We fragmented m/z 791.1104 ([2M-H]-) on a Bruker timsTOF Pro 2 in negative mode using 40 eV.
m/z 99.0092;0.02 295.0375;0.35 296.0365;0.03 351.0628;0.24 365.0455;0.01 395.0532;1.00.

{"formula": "C17H14F2N2O5S", "name": "1-{4-[(2,4-difluorophenyl)sulfamoyl]phenyl}-5-oxopyrrolidine-3-carboxylic acid", "smiles": "O=C(O)C1CC(=O)N(c2ccc(S(=O)(=O)Nc3ccc(F)cc3F)cc2)C1"}
